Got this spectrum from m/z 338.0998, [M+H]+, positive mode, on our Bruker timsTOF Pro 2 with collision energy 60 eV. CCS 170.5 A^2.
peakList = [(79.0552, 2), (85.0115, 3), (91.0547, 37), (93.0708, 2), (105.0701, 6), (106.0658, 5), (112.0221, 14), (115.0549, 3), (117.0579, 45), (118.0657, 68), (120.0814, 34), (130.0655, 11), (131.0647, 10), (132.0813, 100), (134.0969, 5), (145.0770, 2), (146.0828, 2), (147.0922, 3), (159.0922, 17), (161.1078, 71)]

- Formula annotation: C15H19N3O2S2
- What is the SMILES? n1ccc(CCN2CCN(S(C)(=O)=O)c3ccccc3C2)s1
